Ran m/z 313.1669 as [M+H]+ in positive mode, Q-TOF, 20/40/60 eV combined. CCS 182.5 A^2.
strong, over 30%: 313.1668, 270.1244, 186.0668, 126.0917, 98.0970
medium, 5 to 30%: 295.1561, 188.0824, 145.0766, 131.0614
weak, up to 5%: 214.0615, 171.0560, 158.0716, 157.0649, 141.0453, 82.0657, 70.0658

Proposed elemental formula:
C17H20N4O2
Q: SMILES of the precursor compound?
CC1NCCCC1C(=O)Nc1ccc(Oc2ncccn2)cc1
